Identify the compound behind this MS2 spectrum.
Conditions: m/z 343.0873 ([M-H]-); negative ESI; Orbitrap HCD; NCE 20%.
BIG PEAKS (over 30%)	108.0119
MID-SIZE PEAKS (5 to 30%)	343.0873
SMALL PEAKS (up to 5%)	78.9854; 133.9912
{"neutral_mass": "344.0943", "precursor_ion": "C16H15N4O3S-", "fragments": "108.0119 C2H6NO2S-, 78.9854 CH3O2S-", "formula": "C16H16N4O3S", "rdbe": "11", "groups": "amide, sulfonamide, benzene ring, pyrazole", "smiles": "c1cc(NC(=O)CS(=O)(=O)NC)ccc1-n1ncc2ccccc21"}
